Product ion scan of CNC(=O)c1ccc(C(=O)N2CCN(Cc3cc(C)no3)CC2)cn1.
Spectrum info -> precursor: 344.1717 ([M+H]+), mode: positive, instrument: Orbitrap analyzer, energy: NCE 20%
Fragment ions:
261.1343 100 C13H17N4O2+
344.1712 83 C17H22N5O3+
163.0501 31 C8H7N2O2+
232.1080 17 C12H14N3O2+
165.0658 15 C8H9N2O2+
180.1131 11 C9H14N3O+
244.1080 10 C13H14N3O2+
206.0924 7 C10H12N3O2+
99.0915 7 C5H11N2+
301.1295 6 C15H17N4O3+
96.0442 6 C5H6NO+
326.1608 5 C17H20N5O2+
249.1345 2 C12H17N4O2+
